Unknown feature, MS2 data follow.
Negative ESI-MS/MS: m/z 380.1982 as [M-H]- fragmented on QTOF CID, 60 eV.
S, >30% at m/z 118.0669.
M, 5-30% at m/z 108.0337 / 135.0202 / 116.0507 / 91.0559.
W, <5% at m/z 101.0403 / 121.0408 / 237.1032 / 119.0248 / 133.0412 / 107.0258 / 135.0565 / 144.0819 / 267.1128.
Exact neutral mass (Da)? 381.2052
State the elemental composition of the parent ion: C22H26N3O3-
Fragment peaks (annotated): 135.0202 C6H3N2O2-, 118.0669 C8H8N-, 116.0507 C8H6N-, 108.0337 C5H4N2O-, 91.0559 C7H7-
m/z 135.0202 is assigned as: C6H3N2O2-
Anyone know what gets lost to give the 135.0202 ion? C16H23NO
Composition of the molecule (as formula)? C22H27N3O3
Anyone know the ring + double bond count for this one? 11
Moieties: urea, benzene ring, pyridine
Molecular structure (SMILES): O=C(Nc1ccc(OC2CCCC2)nc1)N1CCCOC(c2ccccc2)C1
